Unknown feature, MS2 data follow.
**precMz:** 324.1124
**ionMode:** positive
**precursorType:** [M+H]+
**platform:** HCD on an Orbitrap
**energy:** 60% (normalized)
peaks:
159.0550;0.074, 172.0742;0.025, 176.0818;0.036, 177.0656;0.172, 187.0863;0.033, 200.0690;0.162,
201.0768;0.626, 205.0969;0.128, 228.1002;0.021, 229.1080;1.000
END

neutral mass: 323.1052
precursor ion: C13H18N5O3S+
fragments: 229.1080 C12H13N4O+, 201.0768 C10H9N4O+, 200.0690 C10H8N4O+, 187.0863 C11H11N2O+, 176.0818 C9H10N3O+, 159.0550 C9H7N2O+
formula: C13H17N5O3S
rdbe: 8
groups: aniline nitrogen, sulfonamide, guanidine, benzene ring, pyrimidine
smiles: CCOc1ccc2nc(NC(N)=NS(C)(=O)=O)nc(C)c2c1
